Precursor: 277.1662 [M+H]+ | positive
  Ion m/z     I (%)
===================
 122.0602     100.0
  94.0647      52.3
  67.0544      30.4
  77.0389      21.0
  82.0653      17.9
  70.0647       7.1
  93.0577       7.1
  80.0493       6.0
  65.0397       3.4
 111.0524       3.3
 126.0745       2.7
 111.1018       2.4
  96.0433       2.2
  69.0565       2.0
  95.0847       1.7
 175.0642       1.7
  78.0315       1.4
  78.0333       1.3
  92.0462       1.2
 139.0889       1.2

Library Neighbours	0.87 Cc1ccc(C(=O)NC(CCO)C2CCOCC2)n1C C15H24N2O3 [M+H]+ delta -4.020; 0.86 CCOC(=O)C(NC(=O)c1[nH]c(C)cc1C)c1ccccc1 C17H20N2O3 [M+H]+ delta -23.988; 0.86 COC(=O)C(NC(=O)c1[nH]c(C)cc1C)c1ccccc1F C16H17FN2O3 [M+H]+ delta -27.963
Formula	C14H20N4O2
Smiles	Cc1cc(C)c(C(=O)N2CCC3C(C2)NC(=O)N3C)[nH]1
Instrument	Bruker timsTOF Pro 2
Collision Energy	60 eV
Ccs	160.9
